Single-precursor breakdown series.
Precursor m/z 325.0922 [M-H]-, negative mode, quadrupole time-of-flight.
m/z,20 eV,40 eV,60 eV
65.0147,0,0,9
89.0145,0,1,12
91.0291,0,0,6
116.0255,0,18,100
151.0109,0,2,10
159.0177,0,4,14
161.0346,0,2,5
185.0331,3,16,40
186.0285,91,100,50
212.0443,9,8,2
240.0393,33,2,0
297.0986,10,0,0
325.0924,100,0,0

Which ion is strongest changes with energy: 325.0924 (C14H12F3N4O2-) at the low end, 116.0255 (C6H2N3-) at the high end.
Q: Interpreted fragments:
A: 240.0393 C10H5F3N3O-; 186.0285 C7H3F3N3-; 185.0331 C8H4F3N2-; 159.0177 C6H2F3N2-; 151.0109 C7HF2N2-; 116.0255 C6H2N3-
Q: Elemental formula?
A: C14H13F3N4O2
Q: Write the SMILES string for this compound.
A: CC(C)N1C(=O)CC(Nc2nc(C(F)(F)F)ccc2C#N)C1=O
Q: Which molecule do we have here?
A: 2-{[2,5-dioxo-1-(propan-2-yl)pyrrolidin-3-yl]amino}-6-(trifluoromethyl)pyridine-3-carbonitrile
